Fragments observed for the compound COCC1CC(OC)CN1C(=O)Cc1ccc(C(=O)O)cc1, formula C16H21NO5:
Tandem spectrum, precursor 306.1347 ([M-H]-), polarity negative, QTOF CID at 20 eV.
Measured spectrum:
S (>30%) | 306.135 [C16H20NO5-] 262.144 [C15H20NO3-]
M (5-30%) | 230.120 [C14H16NO2-] 117.035 [C8H5O-]
